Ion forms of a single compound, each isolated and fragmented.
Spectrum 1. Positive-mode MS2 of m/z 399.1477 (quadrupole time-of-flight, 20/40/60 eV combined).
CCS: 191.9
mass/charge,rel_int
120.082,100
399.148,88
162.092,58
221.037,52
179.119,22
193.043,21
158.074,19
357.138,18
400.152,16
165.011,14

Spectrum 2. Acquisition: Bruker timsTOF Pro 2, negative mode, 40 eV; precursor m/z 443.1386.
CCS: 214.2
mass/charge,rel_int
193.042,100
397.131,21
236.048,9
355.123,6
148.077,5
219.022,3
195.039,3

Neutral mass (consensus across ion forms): 398.1404 from 399.1477 as [M+H]+, 398.1404 from 443.1386 as [M+HCOO]-
FORMULA: C22H23ClN2O3
FRAGMENTS: from the [M+HCOO]- precursor, 397.131 C22H22ClN2O3-, 355.123 C20H20ClN2O2-, 236.048 C12H11ClNO2-, 193.042 C11H10ClO-, 148.077 C9H10NO-
SMILES: CC(=O)Nc1ccc(CCNC(=O)C2CC23CCOc2ccc(Cl)cc23)cc1
